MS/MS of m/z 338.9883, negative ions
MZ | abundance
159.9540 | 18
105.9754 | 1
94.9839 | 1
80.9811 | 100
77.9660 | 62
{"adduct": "[M-H]-", "candidate_formulas": "C10H13ClN2O5S2 (+0.4 ppm), C12H4N8OS2 (+1.8 ppm), C9H9ClN2O10 (+3.0 ppm), C14H4F4N2O2S (+7.7 ppm), C9H5F4N4O4P (-8.5 ppm); 127 CHNOPSFCl formulas within 10 ppm", "formula": "C10H13ClN2O5S2", "precursor_ion": "C10H12ClN2O5S2-", "fragments": "159.9540 C4H2NO2S2-; 80.9811 C4HS-; 77.9660 NO2S-", "smiles": "COC(=O)CCCNC(=O)c1cc(Cl)sc1S(N)(=O)=O", "instrument": "Bruker timsTOF Pro 2", "collision_energy": "60 eV", "ccs": "170.2"}
